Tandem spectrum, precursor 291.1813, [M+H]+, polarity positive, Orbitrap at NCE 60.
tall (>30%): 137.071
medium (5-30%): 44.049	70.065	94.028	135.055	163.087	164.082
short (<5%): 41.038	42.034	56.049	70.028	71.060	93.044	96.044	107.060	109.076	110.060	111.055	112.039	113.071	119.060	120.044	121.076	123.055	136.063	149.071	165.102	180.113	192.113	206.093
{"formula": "C15H22N4O2", "smiles": "CCOc1cccc(N2CCN(C(=O)NC3CC3)CC2)n1"}
